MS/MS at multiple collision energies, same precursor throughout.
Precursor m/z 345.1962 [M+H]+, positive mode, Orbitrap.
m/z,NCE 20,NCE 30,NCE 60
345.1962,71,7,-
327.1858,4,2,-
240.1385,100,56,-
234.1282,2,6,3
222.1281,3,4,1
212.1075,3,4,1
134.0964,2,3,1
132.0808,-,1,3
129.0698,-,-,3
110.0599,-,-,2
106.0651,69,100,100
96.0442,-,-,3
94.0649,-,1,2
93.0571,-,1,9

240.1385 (C16H18NO+) dominates at low energy and 106.0651 (C7H8N+) at high energy.
Fragment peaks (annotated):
240.1385 C16H18NO+; 106.0651 C7H8N+
Elemental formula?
C23H24N2O
Can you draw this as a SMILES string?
CC(CCc1ccccn1)(CCc1ccccn1)C(=O)c1ccccc1
